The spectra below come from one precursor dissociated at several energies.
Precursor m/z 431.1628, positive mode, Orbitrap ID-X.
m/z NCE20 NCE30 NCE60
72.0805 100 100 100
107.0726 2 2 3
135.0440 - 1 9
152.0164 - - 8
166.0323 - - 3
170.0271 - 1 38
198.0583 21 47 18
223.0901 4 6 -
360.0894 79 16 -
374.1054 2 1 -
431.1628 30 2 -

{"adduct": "[M+H]+", "fragments": "360.0894 C18H18NO5S+; 198.0583 C9H12NO2S+; 170.0271 C7H8NO2S+; 72.0805 C4H10N+", "formula": "C22H26N2O5S", "smiles": "CCOC(=O)c1c(NC(=O)Cc2ccc3c(c2)OCO3)sc2c1CCN(C(C)C)C2"}
